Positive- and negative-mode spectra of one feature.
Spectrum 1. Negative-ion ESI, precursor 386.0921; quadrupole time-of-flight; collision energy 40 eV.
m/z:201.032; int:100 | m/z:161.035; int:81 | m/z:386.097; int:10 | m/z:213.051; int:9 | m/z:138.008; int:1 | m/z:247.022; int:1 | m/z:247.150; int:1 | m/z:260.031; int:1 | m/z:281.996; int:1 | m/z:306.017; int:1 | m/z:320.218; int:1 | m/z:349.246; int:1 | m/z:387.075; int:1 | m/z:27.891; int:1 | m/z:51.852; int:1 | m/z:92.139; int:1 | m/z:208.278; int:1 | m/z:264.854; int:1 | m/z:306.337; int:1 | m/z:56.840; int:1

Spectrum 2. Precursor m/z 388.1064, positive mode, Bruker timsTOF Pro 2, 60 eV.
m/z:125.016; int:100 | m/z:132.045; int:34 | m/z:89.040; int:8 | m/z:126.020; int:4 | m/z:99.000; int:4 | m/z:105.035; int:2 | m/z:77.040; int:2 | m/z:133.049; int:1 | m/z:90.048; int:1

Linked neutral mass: 387.0994 from 386.0921 as [M-H]-; 387.0991 from 388.1064 as [M+H]+
Question: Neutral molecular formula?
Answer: C19H18ClN3O4
Question: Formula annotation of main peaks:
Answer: from the [M+H]+ precursor, 132.045 C8H6NO+; 125.016 C7H6Cl+; 89.040 C7H5+
Question: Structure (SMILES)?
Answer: O=C(Cn1c(=O)[nH]c(=O)c2ccccc21)N(CCO)Cc1ccc(Cl)cc1
